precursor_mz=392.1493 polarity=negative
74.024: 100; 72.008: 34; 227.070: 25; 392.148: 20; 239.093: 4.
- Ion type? [M-H]-
- Composition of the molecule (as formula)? C23H23NO5
- What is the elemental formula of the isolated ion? C23H22NO5-
- Which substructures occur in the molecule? carboxylic acid, alcohol, primary amine, benzene ring
- Give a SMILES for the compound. NC(C(=O)O)C(O)c1ccc(OCc2ccccc2)c(OCc2ccccc2)c1
- Title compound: 2-amino-3-[3,4-bis(phenylmethoxy)phenyl]-3-hydroxypropanoic acid
- Instrument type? Orbitrap ID-X
- Which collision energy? NCE 20%
